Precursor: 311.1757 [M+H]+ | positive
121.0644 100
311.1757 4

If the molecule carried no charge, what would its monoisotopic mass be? 310.1681
Which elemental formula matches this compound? C19H22N2O2
Which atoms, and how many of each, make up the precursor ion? C19H23N2O2+
What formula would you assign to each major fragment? 121.0644 C8H9O+
Total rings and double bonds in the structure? 10
Translate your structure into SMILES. COc1ccc(CN2CC3CC(C2)c2cccc(=O)n2C3)cc1
Instrument: Orbitrap ID-X
Collision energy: 20% (normalized)
